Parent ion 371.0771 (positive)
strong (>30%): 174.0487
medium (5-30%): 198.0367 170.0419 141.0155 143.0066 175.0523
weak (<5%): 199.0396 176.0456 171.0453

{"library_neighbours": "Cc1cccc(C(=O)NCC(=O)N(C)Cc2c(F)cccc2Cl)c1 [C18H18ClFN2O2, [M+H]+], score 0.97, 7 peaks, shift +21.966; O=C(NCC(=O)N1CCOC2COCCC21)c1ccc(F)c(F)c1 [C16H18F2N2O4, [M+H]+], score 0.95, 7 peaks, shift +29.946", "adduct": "[M+H]+", "neutral_mass": "370.0696", "formula": "C17H14ClF3N2O2", "precursor_ion": "C17H15ClF3N2O2+", "rdbe": "10", "smiles": "CN(Cc1c(F)cccc1Cl)C(=O)CNC(=O)c1ccc(F)cc1F", "name": "N-[(2-chloro-6-fluorophenyl)methyl]-2-[(2,4-difluorophenyl)formamido]-N-methylacetamide", "instrument": "Bruker timsTOF Pro 2", "collision_energy": "20 eV", "ccs": "177.3"}
